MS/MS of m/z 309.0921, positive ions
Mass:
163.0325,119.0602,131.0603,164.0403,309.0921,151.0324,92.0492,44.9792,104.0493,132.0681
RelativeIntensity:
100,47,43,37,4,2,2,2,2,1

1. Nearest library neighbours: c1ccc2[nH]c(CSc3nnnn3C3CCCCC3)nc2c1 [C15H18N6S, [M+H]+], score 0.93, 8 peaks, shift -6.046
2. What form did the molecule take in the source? [M+H]+
3. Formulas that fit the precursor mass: C16H18Cl2N2 (+0.4 ppm), C17H15F3S (+0.5 ppm), C15H12N6S (+1.3 ppm), C9H19F3N2O2S2 (+2.7 ppm), C14H16F4OS (-3.2 ppm); 32 CHNOPSFCl formulas within 5 ppm
4. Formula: C15H12N6S
5. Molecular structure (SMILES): c1ccc(-n2nnnc2SCc2nc3ccccc3[nH]2)cc1
6. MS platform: Orbitrap ID-X
7. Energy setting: stepped or merged NCE 15/20/60
